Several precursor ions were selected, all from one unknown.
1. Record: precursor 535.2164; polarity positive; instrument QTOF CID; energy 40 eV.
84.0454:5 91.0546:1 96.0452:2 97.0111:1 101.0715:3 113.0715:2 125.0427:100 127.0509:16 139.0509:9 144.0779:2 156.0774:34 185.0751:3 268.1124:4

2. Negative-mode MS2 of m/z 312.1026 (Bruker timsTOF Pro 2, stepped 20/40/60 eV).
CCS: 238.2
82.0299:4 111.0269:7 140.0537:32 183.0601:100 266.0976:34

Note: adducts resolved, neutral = 267.1046 from 535.2164 as [2M+H]+; 267.1044 from 312.1026 as [M+HCOO]-.
1. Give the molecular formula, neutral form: C12H17N3O2S
2. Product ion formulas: from the [M+HCOO]- precursor, 266.0976 C12H16N3O2S-; 183.0601 C8H11N2OS-; 140.0537 C7H10NS-; 111.0269 C6H7S-; 82.0299 C4H4NO-
3. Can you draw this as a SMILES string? CCc1ccc(CNC(=O)NC2CNC(=O)C2)s1
